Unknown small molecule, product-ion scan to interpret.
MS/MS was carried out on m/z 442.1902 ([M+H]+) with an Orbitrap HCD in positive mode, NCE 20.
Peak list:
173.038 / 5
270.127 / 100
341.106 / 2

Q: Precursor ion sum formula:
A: C22H28N5O3S+
Q: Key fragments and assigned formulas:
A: 270.127 C12H20N3O2S+, 173.038 C6H9N2O2S+
Q: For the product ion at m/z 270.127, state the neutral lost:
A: C10H8N2O
Q: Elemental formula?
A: C22H27N5O3S
Q: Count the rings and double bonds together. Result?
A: 12
Q: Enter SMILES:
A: Cc1nn(C)c(C)c1S(=O)(=O)N1CCC(COc2cc(-c3ccccc3)ncn2)CC1
